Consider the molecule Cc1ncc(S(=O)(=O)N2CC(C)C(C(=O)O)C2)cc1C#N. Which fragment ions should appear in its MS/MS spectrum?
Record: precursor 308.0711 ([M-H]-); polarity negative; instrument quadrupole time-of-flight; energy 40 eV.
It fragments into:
S (> 30 %): [117.046 [C7H5N2-], 181.008 [C7H5N2O2S-]]
M (5–30 %): [132.056, 164.005 [C7H4N2OS-], 196.019 [C7H6N3O2S-], 264.081 [C12H14N3O2S-]]
W (≤ 5 %): [136.009 [C3H6NO3S-]]
